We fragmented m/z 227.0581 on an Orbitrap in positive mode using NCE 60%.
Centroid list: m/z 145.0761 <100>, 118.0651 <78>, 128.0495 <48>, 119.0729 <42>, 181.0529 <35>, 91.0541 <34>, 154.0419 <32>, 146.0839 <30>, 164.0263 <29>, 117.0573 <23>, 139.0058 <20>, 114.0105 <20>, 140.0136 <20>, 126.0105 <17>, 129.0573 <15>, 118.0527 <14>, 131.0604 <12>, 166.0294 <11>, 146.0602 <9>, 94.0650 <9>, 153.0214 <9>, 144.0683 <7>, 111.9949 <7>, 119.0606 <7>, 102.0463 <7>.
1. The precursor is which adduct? [M+H]+
2. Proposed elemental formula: C10H11ClN2O2
3. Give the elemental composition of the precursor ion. C10H12ClN2O2+
4. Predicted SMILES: c1(C(=O)O)ccc(Cl)c(N2CCCC2)n1
